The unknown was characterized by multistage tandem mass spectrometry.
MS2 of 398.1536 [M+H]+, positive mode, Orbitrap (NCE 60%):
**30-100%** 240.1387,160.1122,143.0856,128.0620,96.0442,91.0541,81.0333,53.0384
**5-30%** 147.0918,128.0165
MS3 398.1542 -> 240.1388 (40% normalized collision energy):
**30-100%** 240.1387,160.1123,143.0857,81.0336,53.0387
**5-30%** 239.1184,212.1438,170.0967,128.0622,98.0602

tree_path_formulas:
C21H24N3O3S+ -(C5H6N2O2S)-> C16H18NO+
Question: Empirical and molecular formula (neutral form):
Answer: C21H23N3O3S
Question: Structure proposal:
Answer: CC(C)c1oc(C2CCCN2S(=O)(=O)c2ccccn2)nc1-c1ccccc1
